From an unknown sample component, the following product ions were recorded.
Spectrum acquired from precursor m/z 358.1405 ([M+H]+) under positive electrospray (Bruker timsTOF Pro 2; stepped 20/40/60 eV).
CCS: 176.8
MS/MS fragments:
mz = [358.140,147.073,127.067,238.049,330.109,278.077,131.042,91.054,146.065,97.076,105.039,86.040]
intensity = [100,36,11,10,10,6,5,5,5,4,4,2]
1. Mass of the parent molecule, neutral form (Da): 357.1323
2. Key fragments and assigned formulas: 330.109 C14H18F2N3O2S+, 278.077 C10H14F2N3O2S+, 147.073 C6H9F2N2+, 131.042 C5H5F2N2+, 127.067 C6H8FN2+, 97.076 C5H9N2+, 91.054 C7H7+
3. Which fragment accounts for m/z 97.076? C5H9N2+
4. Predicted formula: C16H21F2N3O2S
5. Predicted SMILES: Cc1nn(C)c(S(=O)(=O)N2CC3C4C=CC(CC4)C3C2)c1C(F)F
